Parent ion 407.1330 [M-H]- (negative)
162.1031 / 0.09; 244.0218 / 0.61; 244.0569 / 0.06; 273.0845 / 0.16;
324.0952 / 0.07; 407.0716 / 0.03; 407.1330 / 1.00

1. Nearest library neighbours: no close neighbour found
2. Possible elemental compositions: C13H20F3N8O2P (+0.9 ppm), C17H16N10O3 (-1.0 ppm), C25H20N4S (-1.4 ppm), C19H19F3N4O3 (-1.6 ppm), C11H21ClF4N8O2 (-2.3 ppm); 91 CHNOPSFCl formulas within 5 ppm
3. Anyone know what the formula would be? C19H19F3N4O3
4. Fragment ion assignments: 162.1031 C9H12N3-
5. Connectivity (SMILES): O=C(NCC(=O)N1CCN(c2ccccn2)CC1)c1ccc(OC(F)(F)F)cc1
6. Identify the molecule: N-{2-OXO-2-[4-(PYRIDIN-2-YL)PIPERAZIN-1-YL]ETHYL}-4-(TRIFLUOROMETHOXY)BENZAMIDE
7. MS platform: Orbitrap ID-X
8. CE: NCE 20%
